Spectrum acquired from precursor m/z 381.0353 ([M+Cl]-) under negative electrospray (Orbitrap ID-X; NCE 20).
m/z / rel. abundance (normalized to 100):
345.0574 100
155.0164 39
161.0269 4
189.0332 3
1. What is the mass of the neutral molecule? 346.0657
2. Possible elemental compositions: C13H18N2O5S2 (+0.5 ppm), C16H15ClN4OS (+1.1 ppm), C7H16F5N4O2PS (+2.1 ppm), C10H16F2N2O7S (+3.7 ppm), C10H16F6O4S (-4.2 ppm); 60 CHNOPSFCl formulas within 5 ppm
3. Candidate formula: C13H18N2O5S2
4. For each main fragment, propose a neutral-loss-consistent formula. 345.0574 C13H17N2O5S2-
5. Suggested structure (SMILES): Cc1ccc(S(=O)(=O)NNC(=O)CC2CCS(=O)(=O)C2)cc1
